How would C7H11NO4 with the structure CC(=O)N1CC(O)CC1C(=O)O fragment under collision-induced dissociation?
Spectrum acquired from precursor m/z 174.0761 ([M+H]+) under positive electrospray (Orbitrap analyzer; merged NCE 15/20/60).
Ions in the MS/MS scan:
TALL (above 30% of base peak): 68.0493 [C4H6N+] / 86.0599 [C4H8NO+] / 128.0706 [C6H10NO2+] / 132.0656 [C5H10NO3+] / 174.0765 [C7H12NO4+] | MEDIUM (5-30%): 43.0178 [C2H3O+] / 58.0650 [C3H8N+] / 156.0657 [C7H10NO3+] | SHORT (below 5%): 41.0385 [C3H5+]
